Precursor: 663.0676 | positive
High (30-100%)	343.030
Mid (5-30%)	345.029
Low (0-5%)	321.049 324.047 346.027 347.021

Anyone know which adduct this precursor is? [2M+Na]+. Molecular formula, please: C12H14ClFN2O3S. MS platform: Bruker timsTOF Pro 2. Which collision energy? 40 eV. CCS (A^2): 241.6.
